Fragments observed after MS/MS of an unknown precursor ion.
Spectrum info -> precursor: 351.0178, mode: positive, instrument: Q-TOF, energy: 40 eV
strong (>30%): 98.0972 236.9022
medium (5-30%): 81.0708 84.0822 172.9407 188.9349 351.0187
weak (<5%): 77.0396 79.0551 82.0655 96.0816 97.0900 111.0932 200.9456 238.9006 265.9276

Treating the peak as [M+H]+ leaves a neutral of 351.0178 - 1.0073 = 350.0105 Da.
Elemental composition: C12H16BrFN2O2S, +1.5 ppm, RDBE 5.
Diagnostic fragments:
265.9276 C7H6BrFNO2S+, loss of C5H11N
236.9022 C6H3BrFO2S+, loss of C6H14N2
172.9407 C6H3BrF+, loss of C6H14N2O2S
98.0972 C6H12N+, loss of C6H5BrFNO2S
96.0816 C6H10N+, loss of C6H7BrFNO2S
84.0822 C5H10N+, loss of C7H7BrFNO2S; tetrahydropyridinium (piperidine type)
81.0708 C6H9+, loss of C6H8BrFN2O2S
Which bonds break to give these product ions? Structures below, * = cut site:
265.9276 *CNS(=O)(=O)c1c(F)cccc1Br
236.9022 *S(=O)(=O)c1c(F)cccc1Br
172.9407 *c1c(F)cccc1Br
98.0972 *CC1CCCCN1
Formula C12H16BrFN2O2S - structure O=S(=O)(NCC1CCCCN1)c1c(F)cccc1Br.
